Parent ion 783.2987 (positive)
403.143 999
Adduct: [2M+Na]+
Neutral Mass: 380.1536
Formula: C22H21FN2O3
Instrument: Bruker timsTOF Pro 2
Collision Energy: 40 eV
Ccs: 265.1
